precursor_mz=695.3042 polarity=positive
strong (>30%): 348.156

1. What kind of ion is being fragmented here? [2M+H]+
2. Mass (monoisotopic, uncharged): 347.1481
3. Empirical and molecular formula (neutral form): C17H21N3O5
4. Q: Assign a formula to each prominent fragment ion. 348.156 C17H22N3O5+
5. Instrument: Bruker timsTOF Pro 2
6. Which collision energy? 20 eV
7. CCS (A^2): 251.0
